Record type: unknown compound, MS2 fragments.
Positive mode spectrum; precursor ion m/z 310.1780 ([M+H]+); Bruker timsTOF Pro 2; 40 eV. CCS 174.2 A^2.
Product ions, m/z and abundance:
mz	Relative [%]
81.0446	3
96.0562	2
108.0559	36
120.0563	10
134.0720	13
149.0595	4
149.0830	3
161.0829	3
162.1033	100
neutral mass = 309.1702
precursor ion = C16H20N7+
fragments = 162.1033 C9H12N3+, 161.0829 C8H9N4+, 149.0830 C7H9N4+, 134.0720 C7H8N3+, 120.0563 C6H6N3+, 108.0559 C5H6N3+
formula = C16H19N7
rdbe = 11
groups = aniline nitrogen, nitrile, pyrrolidine
smiles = C1CCC(CNc2nnc(C)c(C)c2C#N)N1c1cccnn1
